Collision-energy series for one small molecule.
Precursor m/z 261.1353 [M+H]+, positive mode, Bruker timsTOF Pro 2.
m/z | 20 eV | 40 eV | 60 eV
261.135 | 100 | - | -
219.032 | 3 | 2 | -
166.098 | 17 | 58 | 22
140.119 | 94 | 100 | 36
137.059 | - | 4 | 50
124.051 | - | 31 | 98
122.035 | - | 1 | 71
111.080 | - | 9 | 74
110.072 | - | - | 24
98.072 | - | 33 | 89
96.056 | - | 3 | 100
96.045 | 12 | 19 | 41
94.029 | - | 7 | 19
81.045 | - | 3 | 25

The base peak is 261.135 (C13H17N4O2+) when the collision energy is low and 96.056 (C4H6N3+) when it is high.
{"formula": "C13H16N4O2", "smiles": "CCCc1cc(NC(=O)c2ncccc2O)n(C)n1"}
